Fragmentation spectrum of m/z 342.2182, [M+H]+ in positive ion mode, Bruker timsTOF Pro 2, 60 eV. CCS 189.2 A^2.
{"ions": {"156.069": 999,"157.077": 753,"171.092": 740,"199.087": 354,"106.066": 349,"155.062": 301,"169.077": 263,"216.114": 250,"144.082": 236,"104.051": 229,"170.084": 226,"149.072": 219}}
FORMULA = C20H27N3O2
SMILES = Cc1c(C(=O)NC(C2CC2)C(C)(C)CO)ccc2cnc(C3CC3)n12
